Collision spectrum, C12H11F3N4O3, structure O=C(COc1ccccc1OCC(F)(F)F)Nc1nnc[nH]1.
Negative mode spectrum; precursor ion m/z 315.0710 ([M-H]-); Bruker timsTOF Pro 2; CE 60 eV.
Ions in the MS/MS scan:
major (> 30 %):
108.022
moderate (5–30 %):
75.024, 93.021, 103.019, 108.991, 109.016, 123.031, 131.013, 151.020
minor (≤ 5 %):
95.031, 131.016
CCS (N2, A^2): 163.3
